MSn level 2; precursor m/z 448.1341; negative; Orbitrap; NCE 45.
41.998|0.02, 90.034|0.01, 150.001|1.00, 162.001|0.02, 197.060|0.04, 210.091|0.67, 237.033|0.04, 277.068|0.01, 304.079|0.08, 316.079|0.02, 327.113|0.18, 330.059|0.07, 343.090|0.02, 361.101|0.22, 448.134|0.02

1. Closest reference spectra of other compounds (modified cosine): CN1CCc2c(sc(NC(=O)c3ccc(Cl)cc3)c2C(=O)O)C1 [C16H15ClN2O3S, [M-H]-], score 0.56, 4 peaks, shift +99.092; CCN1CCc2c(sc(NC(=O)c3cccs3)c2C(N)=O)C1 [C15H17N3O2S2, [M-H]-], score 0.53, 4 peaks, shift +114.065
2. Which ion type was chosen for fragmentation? [M-H]-
3. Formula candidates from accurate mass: C10H24ClF4N7O6 (+0.2 ppm), C24H23N3O4S (+1.0 ppm), C14H32N3O7PS2 (-1.2 ppm), C17H17F6N7O (+3.3 ppm), C25H24NO5P (+4.8 ppm); 122 CHNOPSFCl formulas within 5 ppm
4. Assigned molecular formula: C24H23N3O4S
5. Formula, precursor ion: C24H22N3O4S-
6. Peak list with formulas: 361.101 C21H17N2O2S-; 330.059 C20H12NO2S-; 304.079 C19H14NOS-; 237.033 C10H9N2O3S-
7. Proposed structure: c1ccccc1-c1ccc(C(=O)Nc2sc3c(c2C(=O)NC)CCN(C(=O)OC)C3)cc1
